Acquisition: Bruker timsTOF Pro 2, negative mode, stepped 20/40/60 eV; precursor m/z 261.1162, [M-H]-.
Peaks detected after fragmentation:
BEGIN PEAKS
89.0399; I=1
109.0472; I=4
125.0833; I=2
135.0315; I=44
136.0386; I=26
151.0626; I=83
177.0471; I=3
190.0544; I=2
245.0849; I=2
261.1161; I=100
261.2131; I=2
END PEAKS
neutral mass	262.1230
candidate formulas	C13H15FN4O (+1.9 ppm), C13H23FS2 (+3.6 ppm), C12H20ClFN2O (-5.1 ppm), C8H15F5N4 (+6.8 ppm); 15 CHNOPSFCl formulas within 10 ppm
formula	C13H15FN4O
name	5-fluoro-2-methyl-N-[5-(propan-2-yl)-4H-1,2,4-triazol-3-yl]benzamide
smiles	Cc1ccc(F)cc1C(=O)Nc1nnc(C(C)C)[nH]1
